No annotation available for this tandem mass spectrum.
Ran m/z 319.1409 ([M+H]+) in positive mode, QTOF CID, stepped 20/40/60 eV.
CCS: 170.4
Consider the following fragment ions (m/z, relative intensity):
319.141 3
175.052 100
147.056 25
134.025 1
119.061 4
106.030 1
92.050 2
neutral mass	318.1328
precursor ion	C15H19N4O4+
fragments	175.052 C9H7N2O2+; 147.056 C8H7N2O+; 119.061 C7H7N2+
formula	C15H18N4O4
rdbe	9
groups	amide, morpholine, furan, pyrazole
smiles	CNC(=O)C1CN(C(=O)c2cn(C)nc2-c2ccoc2)CCO1
